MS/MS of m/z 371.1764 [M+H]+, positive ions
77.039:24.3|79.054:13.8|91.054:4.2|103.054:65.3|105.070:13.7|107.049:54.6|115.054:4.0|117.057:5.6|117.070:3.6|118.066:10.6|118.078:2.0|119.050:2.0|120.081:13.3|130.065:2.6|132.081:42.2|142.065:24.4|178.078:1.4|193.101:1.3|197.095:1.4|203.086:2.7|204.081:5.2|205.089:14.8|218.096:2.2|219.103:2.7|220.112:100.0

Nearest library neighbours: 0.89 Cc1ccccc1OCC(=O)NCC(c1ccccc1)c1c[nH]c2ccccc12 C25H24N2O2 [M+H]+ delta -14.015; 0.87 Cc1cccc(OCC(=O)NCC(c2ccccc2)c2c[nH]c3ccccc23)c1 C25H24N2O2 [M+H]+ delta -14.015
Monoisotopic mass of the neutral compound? 370.1681
Formula: C24H22N2O2
Major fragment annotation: 220.112 C16H14N+, 142.065 C10H8N+, 132.081 C9H10N+, 107.049 C7H7O+, 103.054 C8H7+
Index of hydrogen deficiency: 15
Anyone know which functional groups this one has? amide; benzene ring; indole
Assigned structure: O=C(COc1ccccc1)NCC(c1ccccc1)c1c[nH]c2ccccc12
Instrument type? Bruker timsTOF Pro 2
Energy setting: 40 eV
Collision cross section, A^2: 191.0
